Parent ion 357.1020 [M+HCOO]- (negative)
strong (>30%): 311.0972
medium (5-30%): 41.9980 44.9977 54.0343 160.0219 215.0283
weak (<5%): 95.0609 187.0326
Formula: C16H16N4OS
Smiles: c1(C(=O)NCc2cccnc2-c2ccsc2)cc(C)nn1C
Instrument: Orbitrap ID-X
Collision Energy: NCE 15/20/60 merged
